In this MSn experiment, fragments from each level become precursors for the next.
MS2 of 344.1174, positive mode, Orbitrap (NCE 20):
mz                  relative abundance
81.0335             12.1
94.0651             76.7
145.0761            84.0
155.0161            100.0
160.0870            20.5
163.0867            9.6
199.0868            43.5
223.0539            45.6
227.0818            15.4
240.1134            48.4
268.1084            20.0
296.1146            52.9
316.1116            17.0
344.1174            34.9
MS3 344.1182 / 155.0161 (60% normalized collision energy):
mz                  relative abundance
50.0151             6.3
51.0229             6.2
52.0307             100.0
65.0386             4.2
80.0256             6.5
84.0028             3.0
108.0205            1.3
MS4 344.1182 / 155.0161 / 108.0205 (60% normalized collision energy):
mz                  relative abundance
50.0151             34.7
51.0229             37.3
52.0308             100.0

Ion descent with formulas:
C16H18N5O2S+, minus C9H11N5 gives C7H7O2S+, minus CH3S gives C6H4O2+
Q: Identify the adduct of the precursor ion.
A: [M+H]+
Q: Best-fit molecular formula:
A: C16H17N5O2S
Q: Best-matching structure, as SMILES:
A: CSCc1ccc(C(=O)Nc2nnn(Cc3ccncc3)c2C)o1
